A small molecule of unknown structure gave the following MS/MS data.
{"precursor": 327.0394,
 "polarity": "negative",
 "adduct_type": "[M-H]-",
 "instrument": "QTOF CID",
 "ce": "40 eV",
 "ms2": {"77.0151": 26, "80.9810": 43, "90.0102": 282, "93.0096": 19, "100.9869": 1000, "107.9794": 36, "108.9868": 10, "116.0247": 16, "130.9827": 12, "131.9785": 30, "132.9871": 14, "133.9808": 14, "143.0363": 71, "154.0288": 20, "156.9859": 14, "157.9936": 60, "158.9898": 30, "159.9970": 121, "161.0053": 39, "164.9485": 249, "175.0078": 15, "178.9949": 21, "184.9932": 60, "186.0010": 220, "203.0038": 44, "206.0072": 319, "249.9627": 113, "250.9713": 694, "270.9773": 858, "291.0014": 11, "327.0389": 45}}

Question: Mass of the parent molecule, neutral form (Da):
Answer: 328.0464
Question: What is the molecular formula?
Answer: C12H13FN4O2S2
Question: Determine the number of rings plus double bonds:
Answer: 8
Question: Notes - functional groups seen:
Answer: aniline nitrogen; nitrile; sulfonamide; thiophene; pyrazole; aryl fluoride
Question: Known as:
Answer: N-(1-tert-butyl-4-cyano-1H-pyrazol-3-yl)-3-fluorothiophene-2-sulfonamide
Question: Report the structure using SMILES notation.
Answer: CC(C)(C)n1cc(C#N)c(NS(=O)(=O)c2sccc2F)n1
